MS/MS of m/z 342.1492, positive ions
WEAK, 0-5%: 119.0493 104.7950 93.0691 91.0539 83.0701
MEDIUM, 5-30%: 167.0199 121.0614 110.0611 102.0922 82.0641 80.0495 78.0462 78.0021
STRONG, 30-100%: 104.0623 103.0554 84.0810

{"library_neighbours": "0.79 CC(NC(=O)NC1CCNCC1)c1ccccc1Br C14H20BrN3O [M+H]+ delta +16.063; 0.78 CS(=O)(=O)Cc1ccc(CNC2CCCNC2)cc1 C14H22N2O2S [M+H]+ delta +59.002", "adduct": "[M+H]+", "neutral_mass": "341.1409", "candidate_formulas": "C15H23N3O4S (+2.9 ppm), C14H26Cl2FN3O (-5.2 ppm), C14H26F2NO2PS (+8.6 ppm); 54 CHNOPSFCl formulas within 10 ppm", "formula": "C15H23N3O4S", "fragments": "104.0623 C8H8+; 103.0554 C8H7+; 102.0922 C5H12NO+; 84.0810 C5H10N+; 78.0462 C6H6+", "smiles": "CNS(=O)(=O)Cc1ccc(CNC(=O)N2CCC(O)CC2)cc1", "name": "4-hydroxy-N-({4-[(methylsulfamoyl)methyl]phenyl}methyl)piperidine-1-carboxamide", "instrument": "Bruker timsTOF Pro 2", "collision_energy": "60 eV"}
